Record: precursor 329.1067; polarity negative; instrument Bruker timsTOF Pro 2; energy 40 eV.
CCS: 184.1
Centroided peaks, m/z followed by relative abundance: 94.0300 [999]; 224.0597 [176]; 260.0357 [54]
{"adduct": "[M-H]-", "neutral_mass": "330.1135", "formula": "C18H19ClN2O2", "groups": "amide; benzene ring; pyridine; aryl chloride", "smiles": "O=C(NC(c1cccc(Cl)c1)C1CCCC1)c1cccc(=O)[nH]1"}
